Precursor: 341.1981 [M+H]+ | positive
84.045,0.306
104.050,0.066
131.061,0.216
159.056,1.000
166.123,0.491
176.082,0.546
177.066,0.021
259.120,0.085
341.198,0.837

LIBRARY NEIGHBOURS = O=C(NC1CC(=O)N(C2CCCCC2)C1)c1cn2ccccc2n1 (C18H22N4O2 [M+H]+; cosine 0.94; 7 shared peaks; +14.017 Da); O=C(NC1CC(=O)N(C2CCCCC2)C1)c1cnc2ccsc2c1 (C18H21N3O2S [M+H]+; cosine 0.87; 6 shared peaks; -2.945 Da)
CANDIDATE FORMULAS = C14H27F3N4S (-0.1 ppm), C19H24N4O2 (+2.6 ppm), C18H29ClN2O2 (-2.7 ppm), C13H26F2N4O4 (-4.1 ppm); 37 CHNOPSFCl formulas within 10 ppm
FORMULA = C19H24N4O2
SMILES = Cc1cccc2nc(C(=O)NC3CC(=O)N(C4CCCCC4)C3)cn12
INSTRUMENT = Bruker timsTOF Pro 2
COLLISION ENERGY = 20/40/60 eV combined
CCS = 193.6
